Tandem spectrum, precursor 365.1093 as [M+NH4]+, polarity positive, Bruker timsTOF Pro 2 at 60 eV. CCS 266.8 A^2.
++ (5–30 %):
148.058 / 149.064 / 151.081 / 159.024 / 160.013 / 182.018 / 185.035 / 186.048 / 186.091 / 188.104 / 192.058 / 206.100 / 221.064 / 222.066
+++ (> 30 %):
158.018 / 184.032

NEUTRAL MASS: 347.0758
PRECURSOR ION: C15H23ClFN2O3S+
FRAGMENTS: 186.048 C9H10ClFN+; 184.032 C9H8ClFN+; 158.018 C7H6ClFN+
FORMULA: C15H19ClFNO3S
RDBE: 6
GROUPS: amide; benzene ring; aryl fluoride; aryl chloride
SMILES: CC(C)S(=O)(=O)C(C)C(=O)N1CCCc2cc(Cl)cc(F)c21
NAME: 1-(6-chloro-8-fluoro-1,2,3,4-tetrahydroquinolin-1-yl)-2-(propane-2-sulfonyl)propan-1-one
